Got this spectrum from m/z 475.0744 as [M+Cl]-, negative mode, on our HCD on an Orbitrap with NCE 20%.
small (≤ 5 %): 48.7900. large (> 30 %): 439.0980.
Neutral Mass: 440.1051
Neutral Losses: ClH (hydrogen chloride) to 439.0980
Formula: C17H23F3N2O4S2
Rdbe: 6
Groups: sulfonamide, benzene ring, piperidine, trifluoromethyl
Smiles: O=S(=O)(Cc1ccc(C(F)(F)F)cc1)NCC1CCN(S(=O)(=O)C2CC2)CC1
